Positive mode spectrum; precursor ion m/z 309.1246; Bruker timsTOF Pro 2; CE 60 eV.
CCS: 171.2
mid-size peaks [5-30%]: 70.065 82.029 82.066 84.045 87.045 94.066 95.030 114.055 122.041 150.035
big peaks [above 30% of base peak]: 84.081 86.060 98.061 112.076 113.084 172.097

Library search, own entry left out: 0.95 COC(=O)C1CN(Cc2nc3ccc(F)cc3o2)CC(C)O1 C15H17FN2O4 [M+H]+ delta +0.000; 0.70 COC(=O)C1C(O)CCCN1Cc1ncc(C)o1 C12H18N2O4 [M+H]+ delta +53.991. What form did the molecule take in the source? [M+H]+. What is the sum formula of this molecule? C15H17FN2O4. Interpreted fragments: 172.097 C8H14NO3+; 112.076 C6H10NO+; 84.081 C5H10N+. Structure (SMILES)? COC(=O)C1CN(Cc2nc3cc(F)ccc3o2)CC(C)O1.
